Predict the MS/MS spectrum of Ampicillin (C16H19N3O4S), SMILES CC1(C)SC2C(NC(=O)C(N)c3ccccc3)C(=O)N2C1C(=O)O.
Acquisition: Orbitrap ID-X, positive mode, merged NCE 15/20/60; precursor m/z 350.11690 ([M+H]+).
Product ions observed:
strong (>30%): 106.06483 160.04243 192.04752
medium (5-30%): 70.06483 79.05384 91.05387 114.00050 114.03686 118.06479 174.05485 350.11640
weak (<5%): 146.05974
